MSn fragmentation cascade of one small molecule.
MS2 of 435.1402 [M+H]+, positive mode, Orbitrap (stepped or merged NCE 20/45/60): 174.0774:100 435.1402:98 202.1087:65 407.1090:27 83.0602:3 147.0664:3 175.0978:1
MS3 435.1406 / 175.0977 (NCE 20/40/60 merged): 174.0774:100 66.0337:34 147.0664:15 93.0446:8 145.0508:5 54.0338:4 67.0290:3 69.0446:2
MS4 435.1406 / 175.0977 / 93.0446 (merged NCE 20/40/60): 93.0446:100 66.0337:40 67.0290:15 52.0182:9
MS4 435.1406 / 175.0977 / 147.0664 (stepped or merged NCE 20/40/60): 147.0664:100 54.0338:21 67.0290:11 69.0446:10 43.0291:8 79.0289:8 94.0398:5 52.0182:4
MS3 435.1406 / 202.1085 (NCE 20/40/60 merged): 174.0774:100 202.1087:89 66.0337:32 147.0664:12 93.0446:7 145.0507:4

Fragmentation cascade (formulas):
C19H21F2N6O2S+, minus C10H10F2N2O2S gives C9H11N4+, minus C2H4 gives C7H7N4+
C19H21F2N6O2S+, minus C9H9F2NO2S gives C10H12N5+
FORMULA: C19H20F2N6O2S
SMILES: c1c(F)cc(F)cc1S(=O)(=O)N(C)C1CN(c2ccc3nnc(C4CCC4)n3n2)C1
